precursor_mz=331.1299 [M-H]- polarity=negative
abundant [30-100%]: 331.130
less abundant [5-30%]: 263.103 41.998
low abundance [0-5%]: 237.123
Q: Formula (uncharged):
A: C17H20N2O5
Q: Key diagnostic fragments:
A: 41.998 = cyanate
Q: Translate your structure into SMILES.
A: C(CCNC(=O)c1cc(OC)cc(OC)c1)NC(=O)c1ccco1
Q: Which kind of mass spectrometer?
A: Orbitrap ID-X
Q: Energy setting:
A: NCE 20
